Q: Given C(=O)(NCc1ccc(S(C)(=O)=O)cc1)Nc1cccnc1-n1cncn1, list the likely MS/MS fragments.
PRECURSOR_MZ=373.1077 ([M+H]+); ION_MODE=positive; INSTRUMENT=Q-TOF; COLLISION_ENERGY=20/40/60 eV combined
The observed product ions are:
   ProductMz        Abund          ion
======================================
      93.045           19      C5H5N2+
     107.050           11
     135.067           39
     145.052            9      C7H5N4+
     161.047           26
     162.078          100      C7H8N5+
     188.058           52     C8H6N5O+
     373.108           37 C16H17N6O3S+
Collision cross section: 174.0
